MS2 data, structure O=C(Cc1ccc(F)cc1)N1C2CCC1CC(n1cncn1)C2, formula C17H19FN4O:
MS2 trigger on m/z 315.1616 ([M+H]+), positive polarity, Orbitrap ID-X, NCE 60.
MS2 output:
67.0539 14 C5H7+
68.0491 16 C4H6N+
91.0538 9 C7H7+
93.0695 11 C7H9+
109.0444 12 C7H6F+
110.0960 100 C7H12N+
157.0756 5
315.1605 9 C17H20FN4O+
